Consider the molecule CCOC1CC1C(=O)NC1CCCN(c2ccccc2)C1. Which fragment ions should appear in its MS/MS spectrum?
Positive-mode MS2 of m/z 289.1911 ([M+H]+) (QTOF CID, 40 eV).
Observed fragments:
strong (>30%): 160.1130
medium (5-30%): 77.0398 85.0293 104.0506 106.0655 130.0657 132.0814 158.0972
weak (<5%): 84.0819 118.0655 145.0896
